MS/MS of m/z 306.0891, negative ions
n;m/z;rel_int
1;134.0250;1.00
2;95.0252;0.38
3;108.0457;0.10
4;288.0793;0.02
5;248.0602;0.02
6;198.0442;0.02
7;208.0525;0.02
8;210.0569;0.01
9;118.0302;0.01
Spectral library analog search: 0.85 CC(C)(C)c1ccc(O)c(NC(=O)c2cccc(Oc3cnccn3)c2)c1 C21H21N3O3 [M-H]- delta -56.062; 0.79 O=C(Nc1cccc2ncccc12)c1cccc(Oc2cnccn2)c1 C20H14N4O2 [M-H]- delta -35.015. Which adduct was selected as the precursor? [M-H]-. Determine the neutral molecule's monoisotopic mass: 307.0957. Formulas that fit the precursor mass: C10H19ClN5O2P (-0.4 ppm), C11H19Cl2N5O (-0.9 ppm), C17H13N3O3 (+2.2 ppm), C9H14F5N3O3 (+2.7 ppm); 21 CHNOPSFCl formulas within 5 ppm. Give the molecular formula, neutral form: C17H13N3O3. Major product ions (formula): 134.0250 C7H4NO2-, 108.0457 C6H6NO-, 95.0252 C4H3N2O-. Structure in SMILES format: O=C(Nc1ccccc1O)c1cccc(Oc2cnccn2)c1. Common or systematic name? N-(2-hydroxyphenyl)-3-(pyrazin-2-yloxy)benzamide. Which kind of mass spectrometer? Orbitrap ID-X. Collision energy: 45% (normalized).
